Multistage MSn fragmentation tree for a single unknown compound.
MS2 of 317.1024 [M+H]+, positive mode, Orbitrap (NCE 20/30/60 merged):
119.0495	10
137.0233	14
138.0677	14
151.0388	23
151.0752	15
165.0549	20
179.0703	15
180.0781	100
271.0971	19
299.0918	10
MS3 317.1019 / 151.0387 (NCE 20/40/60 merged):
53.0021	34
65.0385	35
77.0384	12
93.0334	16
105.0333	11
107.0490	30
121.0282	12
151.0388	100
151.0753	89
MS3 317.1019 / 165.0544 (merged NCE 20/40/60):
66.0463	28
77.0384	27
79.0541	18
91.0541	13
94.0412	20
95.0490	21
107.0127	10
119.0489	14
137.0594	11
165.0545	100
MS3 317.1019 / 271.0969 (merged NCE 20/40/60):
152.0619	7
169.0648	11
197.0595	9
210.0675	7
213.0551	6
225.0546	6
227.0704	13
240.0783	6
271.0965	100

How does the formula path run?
C17H17O6+, minus C9H10O3 gives C8H7O3+
C17H17O6+, minus C8H8O3 gives C9H9O3+
C17H17O6+, minus CH2O2 gives C16H15O4+
1. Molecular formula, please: C17H16O6
2. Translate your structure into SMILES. COc1ccc(C(=O)COc2ccc3c(c2)OCO3)cc1OC
